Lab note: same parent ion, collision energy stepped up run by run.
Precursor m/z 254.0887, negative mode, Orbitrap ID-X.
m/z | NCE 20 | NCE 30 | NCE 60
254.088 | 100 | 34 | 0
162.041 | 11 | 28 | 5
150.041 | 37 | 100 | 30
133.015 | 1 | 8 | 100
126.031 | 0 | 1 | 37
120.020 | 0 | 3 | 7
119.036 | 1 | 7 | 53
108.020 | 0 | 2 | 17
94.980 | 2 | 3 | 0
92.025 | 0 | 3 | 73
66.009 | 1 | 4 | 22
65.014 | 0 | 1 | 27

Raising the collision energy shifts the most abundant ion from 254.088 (C9H12N5O4-) to 133.015 (C5HN4O-).
adduct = [M-H]-
formula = C9H13N5O4
class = Organoheterocyclic compounds > Imidazopyrimidines > Purines and purine derivatives
np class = Alkaloids > Pseudoalkaloids
name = Ganciclovir
smiles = Nc1nc(=O)c2ncn(COC(CO)CO)c2[nH]1
